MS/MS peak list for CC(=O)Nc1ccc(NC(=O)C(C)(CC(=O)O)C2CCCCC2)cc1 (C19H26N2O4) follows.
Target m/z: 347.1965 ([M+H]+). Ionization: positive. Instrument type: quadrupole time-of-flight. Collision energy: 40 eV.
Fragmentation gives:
67.054 10 C5H7+
81.070 9 C6H9+
83.085 6 C6H11+
107.061 69 C6H7N2+
109.077 21 C6H9N2+
109.102 76 C8H13+
133.101 7 C10H13+
149.072 41 C8H9N2O+
151.087 100 C8H11N2O+
177.066 19 C9H9N2O2+
193.097 25 C10H13N2O2+
301.191 9 C18H25N2O2+
Ion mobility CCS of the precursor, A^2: 190.3
